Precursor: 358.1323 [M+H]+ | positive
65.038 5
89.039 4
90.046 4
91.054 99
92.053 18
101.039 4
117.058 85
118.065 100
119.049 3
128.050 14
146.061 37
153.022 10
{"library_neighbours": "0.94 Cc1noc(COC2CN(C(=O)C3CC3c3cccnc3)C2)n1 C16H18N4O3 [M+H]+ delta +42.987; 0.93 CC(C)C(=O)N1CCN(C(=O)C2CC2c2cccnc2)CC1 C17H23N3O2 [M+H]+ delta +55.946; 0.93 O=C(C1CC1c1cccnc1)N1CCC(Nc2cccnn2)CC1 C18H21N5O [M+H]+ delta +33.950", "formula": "C19H20ClN3O2", "smiles": "O=C(Nc1cccc(Cl)c1N1CCOCC1)C1CC1c1cccnc1", "instrument": "Bruker timsTOF Pro 2", "collision_energy": "60 eV", "ccs": "193.9"}
